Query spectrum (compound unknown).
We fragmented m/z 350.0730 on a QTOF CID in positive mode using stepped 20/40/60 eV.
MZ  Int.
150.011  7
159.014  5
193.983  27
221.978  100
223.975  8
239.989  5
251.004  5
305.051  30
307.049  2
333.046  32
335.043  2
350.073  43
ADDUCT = [M+H]+
FORMULA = C16H16ClN3O2S
SMILES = NC(=O)C1CCN(C(=O)c2csc(-c3cccc(Cl)c3)n2)CC1
NAME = 1-[2-(3-chlorophenyl)-1,3-thiazole-4-carbonyl]piperidine-4-carboxamide
